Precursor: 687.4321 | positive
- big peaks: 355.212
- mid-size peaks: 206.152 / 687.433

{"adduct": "[2M+Na]+", "neutral_mass": "332.2212", "formula": "C18H28N4O2", "smiles": "CC1CCC(O)C(C2CCCN2C(=O)NCCc2cnccn2)C1", "instrument": "Bruker timsTOF Pro 2", "collision_energy": "stepped 20/40/60 eV", "ccs": "253.4"}
